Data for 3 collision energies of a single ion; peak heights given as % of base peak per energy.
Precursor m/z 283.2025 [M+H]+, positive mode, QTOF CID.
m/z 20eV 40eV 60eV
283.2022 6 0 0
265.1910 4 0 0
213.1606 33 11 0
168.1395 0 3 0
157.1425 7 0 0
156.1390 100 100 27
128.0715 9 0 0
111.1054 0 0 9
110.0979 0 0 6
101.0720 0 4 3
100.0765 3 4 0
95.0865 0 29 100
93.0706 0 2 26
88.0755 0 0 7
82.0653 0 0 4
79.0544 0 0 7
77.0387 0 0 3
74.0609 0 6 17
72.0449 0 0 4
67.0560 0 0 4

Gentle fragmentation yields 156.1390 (C9H18NO+) as the main ion, while stronger fragmentation makes 95.0865 (C7H11+) the main ion.
FORMULA: C15H26N2O3
SMILES: CCCC(=O)NCC(=O)N1CCOCC2(CCCC2)C1
